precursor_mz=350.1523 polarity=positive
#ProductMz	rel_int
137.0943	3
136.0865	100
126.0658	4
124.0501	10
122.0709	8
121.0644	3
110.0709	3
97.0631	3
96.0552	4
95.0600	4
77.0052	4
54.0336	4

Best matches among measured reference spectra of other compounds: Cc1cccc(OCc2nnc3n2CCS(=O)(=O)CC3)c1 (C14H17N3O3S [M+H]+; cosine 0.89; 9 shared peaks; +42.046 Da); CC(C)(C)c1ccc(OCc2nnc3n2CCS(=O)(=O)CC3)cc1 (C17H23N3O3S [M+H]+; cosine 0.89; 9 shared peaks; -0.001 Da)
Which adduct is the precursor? [M+H]+
State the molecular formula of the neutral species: C17H23N3O3S
Give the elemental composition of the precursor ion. C17H24N3O3S+
Suggested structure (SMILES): Cc1ccc(C(C)C)c(OCc2nnc3n2CCS(=O)(=O)CC3)c1
Instrument: Orbitrap ID-X
CE: NCE 60%
